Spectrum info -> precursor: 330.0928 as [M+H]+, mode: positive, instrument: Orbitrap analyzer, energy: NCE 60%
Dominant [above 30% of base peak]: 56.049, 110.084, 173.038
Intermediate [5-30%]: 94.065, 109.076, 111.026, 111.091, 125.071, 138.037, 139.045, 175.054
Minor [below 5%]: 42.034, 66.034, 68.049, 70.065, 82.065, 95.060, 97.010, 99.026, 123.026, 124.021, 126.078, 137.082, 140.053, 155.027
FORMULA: C13H19N3O3S2
PRECURSOR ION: C13H20N3O3S2+
FRAGMENTS: 173.038 C6H9N2O2S+; 111.091 C6H11N2+; 110.084 C6H10N2+; 109.076 C6H9N2+; 56.049 C3H6N+
SMILES: Cc1nn(C)c(C)c1S(=O)(=O)NCC(C)(O)c1cccs1
